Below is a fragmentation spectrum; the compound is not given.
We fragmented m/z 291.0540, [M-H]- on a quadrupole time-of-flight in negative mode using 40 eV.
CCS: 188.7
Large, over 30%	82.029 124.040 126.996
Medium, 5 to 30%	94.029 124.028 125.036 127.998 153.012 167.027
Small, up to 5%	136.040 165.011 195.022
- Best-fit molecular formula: C14H13ClN2O3
- Translate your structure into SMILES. Clc1ccc2c(c1)CC(C(=O)Nc1cnoc1C)CO2
